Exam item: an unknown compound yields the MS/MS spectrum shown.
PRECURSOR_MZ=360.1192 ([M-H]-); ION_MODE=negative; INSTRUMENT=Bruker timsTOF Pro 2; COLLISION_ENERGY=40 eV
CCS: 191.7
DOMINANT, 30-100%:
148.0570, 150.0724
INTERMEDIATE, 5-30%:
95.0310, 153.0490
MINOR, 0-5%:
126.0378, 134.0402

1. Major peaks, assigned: 153.0490 C7H9N2S-, 150.0724 C9H9FN-, 148.0570 C9H7FN-, 95.0310 C6H4F-
2. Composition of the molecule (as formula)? C18H20FN3O2S
3. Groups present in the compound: urea; benzene ring; morpholine; thiazole; aryl fluoride
4. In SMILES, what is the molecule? O=C(Nc1nc2c(s1)CCCC2)N1CCOCC1c1ccc(F)cc1
